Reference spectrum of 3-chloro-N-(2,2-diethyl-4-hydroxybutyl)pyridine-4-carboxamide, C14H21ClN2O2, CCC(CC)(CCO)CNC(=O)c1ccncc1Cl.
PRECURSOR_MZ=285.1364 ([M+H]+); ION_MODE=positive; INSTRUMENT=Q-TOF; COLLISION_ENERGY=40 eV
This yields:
0-5%	76.0182 [C5H2N+],84.9839,130.0058,171.0320 [C7H8ClN2O+],285.1380 [C14H22ClN2O2+]
5-30%	69.0703 [C5H9+],78.0339 [C5H4N+],111.9952 [C5H3ClN+],113.0026
30-100%	114.0108 [C5H5ClN+],139.9903 [C6H3ClNO+],157.0166 [C6H6ClN2O+]
CCS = 172.0
